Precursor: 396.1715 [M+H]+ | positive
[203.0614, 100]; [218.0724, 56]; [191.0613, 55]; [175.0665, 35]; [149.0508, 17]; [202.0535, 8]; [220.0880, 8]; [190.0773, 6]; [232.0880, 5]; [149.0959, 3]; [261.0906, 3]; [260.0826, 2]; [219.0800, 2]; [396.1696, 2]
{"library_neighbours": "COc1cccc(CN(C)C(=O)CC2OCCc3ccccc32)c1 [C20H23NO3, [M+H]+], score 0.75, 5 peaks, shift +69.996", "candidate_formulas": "C12H20F3N9O3 (+0.3 ppm), C22H22FN3O3 (-0.7 ppm), C16H27ClF5NO2 (-2.1 ppm), C19H23F2N3O4 (-3.6 ppm); 49 CHNOPSFCl formulas within 5 ppm", "formula": "C22H22FN3O3", "precursor_ion": "C22H23FN3O3+", "groups": "amide; benzene ring; pyridine; pyrimidine; aryl fluoride", "smiles": "CC(C)c1ccc(OCC(=O)N2CCc3nc4ccc(F)cn4c(=O)c3C2)cc1", "instrument": "Orbitrap ID-X", "collision_energy": "NCE 45"}
